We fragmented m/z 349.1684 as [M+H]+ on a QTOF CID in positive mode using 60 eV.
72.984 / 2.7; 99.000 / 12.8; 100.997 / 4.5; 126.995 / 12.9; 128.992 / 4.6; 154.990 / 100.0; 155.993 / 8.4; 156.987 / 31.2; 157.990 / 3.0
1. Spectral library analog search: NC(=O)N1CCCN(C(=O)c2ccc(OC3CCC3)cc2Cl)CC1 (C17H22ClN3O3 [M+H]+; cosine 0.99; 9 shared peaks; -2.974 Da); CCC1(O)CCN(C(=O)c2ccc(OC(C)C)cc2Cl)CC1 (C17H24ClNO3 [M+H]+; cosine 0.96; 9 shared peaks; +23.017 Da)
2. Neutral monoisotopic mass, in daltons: 348.1605
3. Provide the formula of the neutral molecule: C19H25ClN2O2
4. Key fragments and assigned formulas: 154.990 C7H4ClO2+, 126.995 C6H4ClO+, 99.000 C5H4Cl+
5. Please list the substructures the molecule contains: amide, tertiary amine, benzene ring, pyrrolidine, aryl chloride
6. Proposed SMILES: CN1C2CCC1CN(C(=O)c1ccc(OC3CCC3)cc1Cl)CC2
